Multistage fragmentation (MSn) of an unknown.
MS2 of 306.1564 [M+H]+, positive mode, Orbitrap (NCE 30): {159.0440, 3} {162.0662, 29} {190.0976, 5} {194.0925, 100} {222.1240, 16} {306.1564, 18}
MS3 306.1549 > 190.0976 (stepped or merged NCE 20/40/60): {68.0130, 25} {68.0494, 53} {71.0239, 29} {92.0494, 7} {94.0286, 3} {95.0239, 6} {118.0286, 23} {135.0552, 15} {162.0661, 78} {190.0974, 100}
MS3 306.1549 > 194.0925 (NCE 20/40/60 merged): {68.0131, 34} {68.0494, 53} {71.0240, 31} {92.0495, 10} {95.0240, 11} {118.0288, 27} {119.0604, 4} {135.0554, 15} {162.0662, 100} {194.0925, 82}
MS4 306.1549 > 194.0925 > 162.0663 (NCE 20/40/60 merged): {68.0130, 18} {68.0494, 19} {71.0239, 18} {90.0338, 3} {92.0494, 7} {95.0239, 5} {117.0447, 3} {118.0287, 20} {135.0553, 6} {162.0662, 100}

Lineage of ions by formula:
C14H20N5O3+ -(C4H8N2O2)-> C10H12N3O+
C14H20N5O3+ -(C5H8N2O)-> C9H12N3O2+ -(CH4O)-> C8H8N3O+
Q: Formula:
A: C14H19N5O3
Q: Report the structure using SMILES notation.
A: CCOc1cc(N2CC(OC)CC2c2nnc(C)o2)ncn1
